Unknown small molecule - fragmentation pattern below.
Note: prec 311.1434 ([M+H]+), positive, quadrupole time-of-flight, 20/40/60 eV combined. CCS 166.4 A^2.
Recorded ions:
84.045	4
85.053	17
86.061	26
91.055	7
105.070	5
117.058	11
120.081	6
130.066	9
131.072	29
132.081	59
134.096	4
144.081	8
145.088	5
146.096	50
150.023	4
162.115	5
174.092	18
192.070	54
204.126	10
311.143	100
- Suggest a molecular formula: C15H22N2O3S
- Groups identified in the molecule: amide, aniline nitrogen, benzene ring
- What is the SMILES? c1ccc2c(c1)CN(C(=O)CS(=O)(=O)C(C)C)CCN2C
